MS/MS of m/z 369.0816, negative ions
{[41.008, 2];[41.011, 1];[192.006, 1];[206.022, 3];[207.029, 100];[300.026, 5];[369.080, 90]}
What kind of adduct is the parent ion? [M-H]-. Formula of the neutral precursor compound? C16H18O10. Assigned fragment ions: 300.026 C15H8O7-, 207.029 C10H7O5-, 206.022 C10H6O5-. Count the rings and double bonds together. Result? 8. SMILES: COc1cc2ccc(=O)oc2c(OC2OC(CO)C(O)C(O)C2O)c1O. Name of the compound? Fraxin. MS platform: Orbitrap ID-X. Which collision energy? NCE 20%.
